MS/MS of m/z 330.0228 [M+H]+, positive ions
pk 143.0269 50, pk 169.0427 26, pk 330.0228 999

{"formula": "C13H13Cl2N3OS", "fragments": "143.0269 C5H7N2OS+", "smiles": "O=C1CSC(N2CCN(c3ccc(Cl)c(Cl)c3)CC2)=N1", "instrument": "Orbitrap ID-X", "collision_energy": "20% (normalized)"}
